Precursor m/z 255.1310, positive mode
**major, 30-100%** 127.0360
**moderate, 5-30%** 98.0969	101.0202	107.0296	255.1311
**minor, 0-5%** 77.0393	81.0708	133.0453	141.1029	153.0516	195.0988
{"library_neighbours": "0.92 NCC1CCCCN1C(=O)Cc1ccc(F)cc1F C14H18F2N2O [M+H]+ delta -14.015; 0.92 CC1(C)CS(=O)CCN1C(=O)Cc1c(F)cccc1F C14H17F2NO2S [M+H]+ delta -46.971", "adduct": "[M+H]+", "formula": "C13H16F2N2O", "precursor_ion": "C13H17F2N2O+", "fragments": "195.0988 C12H13F2+, 153.0516 C9H7F2+, 127.0360 C7H5F2+, 107.0296 C7H4F+, 98.0969 C6H12N+", "rdbe": "6", "smiles": "NC(=O)NCC1(c2ccc(F)cc2F)CCCC1", "instrument": "Bruker timsTOF Pro 2", "collision_energy": "stepped 20/40/60 eV", "ccs": "157.8"}
